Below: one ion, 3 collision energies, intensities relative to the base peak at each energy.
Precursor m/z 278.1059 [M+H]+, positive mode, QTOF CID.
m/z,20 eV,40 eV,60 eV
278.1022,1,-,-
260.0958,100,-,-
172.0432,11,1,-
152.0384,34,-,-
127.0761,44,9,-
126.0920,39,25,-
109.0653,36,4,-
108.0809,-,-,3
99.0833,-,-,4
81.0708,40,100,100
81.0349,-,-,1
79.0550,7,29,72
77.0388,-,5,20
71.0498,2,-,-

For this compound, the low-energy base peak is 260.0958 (C11H18NO4S+) and the high-energy base peak is 81.0708 (C6H9+).
State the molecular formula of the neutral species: C11H19NO5S
Resolved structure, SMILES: C1COCC1S(=O)(=O)NC1CCC(C(=O)O)CC1
